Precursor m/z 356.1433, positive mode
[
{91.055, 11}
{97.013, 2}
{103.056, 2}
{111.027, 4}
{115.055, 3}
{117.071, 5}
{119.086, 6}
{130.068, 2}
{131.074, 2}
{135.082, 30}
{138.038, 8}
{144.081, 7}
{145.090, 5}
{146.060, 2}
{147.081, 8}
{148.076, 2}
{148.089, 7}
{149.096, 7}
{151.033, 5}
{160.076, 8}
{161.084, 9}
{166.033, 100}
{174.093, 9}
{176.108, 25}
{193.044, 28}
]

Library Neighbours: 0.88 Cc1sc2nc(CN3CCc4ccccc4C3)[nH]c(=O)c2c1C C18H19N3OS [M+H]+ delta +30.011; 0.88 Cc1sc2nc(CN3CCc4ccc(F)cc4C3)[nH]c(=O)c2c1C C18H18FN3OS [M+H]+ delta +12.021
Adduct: [M+H]+
Neutral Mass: 355.1354
Formula: C19H21N3O2S
Smiles: COc1ccc2c(c1)CN(Cc1nc3sc(C)c(C)c3c(=O)[nH]1)CC2
Instrument: Bruker timsTOF Pro 2
Collision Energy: 60 eV
Ccs: 189.0
